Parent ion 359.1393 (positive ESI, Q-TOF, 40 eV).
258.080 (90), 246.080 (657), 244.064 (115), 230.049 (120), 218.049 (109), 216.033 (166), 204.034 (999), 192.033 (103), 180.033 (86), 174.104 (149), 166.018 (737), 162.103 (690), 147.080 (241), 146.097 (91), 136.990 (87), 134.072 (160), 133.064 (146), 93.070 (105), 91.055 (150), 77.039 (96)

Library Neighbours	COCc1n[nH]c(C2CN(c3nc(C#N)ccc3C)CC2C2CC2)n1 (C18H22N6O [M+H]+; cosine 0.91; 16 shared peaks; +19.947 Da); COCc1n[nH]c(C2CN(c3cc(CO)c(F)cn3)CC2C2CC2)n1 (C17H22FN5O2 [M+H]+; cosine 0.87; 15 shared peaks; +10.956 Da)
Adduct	[M+H]+
Formula	C17H19ClN6O
Rdbe	11
Smiles	COCc1n[nH]c(C2CN(c3ncc(C#N)cc3Cl)CC2C2CC2)n1
